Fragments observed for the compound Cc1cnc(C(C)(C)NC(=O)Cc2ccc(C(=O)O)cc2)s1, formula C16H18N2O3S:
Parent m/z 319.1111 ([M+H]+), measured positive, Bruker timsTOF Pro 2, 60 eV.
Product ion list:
# 30-100%
140.0535 [C7H10NS+]; 100.0221 [C4H6NS+]; 73.0108
# 5-30%
142.0498; 112.0220; 107.0496 [C7H7O+]
# 0-5%
85.0105; 75.0065
CCS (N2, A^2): 177.4
